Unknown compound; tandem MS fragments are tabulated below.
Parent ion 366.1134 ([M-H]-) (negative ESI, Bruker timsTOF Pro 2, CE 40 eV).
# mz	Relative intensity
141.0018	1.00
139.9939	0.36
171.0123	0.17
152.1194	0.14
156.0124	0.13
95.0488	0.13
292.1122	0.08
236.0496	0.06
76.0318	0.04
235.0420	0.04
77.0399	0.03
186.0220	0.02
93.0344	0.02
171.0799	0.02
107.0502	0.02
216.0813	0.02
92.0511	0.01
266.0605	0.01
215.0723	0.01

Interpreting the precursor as [M-H]- gives M = 366.1134 + 1.0073, i.e. 367.1207 Da.
Considering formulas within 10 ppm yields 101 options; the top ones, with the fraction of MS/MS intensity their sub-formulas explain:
C15H19FN5O3P -0.8 ppm, 98%
C16H21N3O5S +1.3 ppm, 100%
C11H16F3N7O4 -2.5 ppm, 96%
C14H26NO6PS -3.2 ppm, 97%
C11H22ClN7O3S +3.7 ppm, 97%
Of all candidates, C16H21N3O5S explains the product ions best (+1.3 ppm, RDBE 8).
Fragment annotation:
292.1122 C14H18N3O2S-, loss of C2H2O3
236.0496 C10H10N3O2S-, loss of C6H10O3
171.0123 C7H7O3S-, loss of C9H13N3O2
156.0124 C6H6NO2S-, loss of C10H14N2O3
152.1194 C8H14N3-, loss of C8H6O5S
141.0018 C6H5O2S-, loss of C10H15N3O3
139.9939 C4H2N3OS-, loss of C12H18O4
95.0488 C6H7O-, loss of C10H13N3O4S
76.0318 C6H4-, loss of C10H16N3O5S
Cleavage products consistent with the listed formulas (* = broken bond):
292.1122 *c1ccc(S(=O)(=O)Nc2cc(C)n(C(C)CC)n2)cc1*
171.0123 *c1cc(S(*)(=O)=O)ccc1OC
152.1194 *Nc1cc(C)n(C(C)CC)n1
Matched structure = 5-{[1-(butan-2-yl)-5-methyl-1H-pyrazol-3-yl]sulfamoyl}-2-methoxybenzoic acid, C16H21N3O5S, CCC(C)n1nc(NS(=O)(=O)c2ccc(OC)c(C(=O)O)c2)cc1C
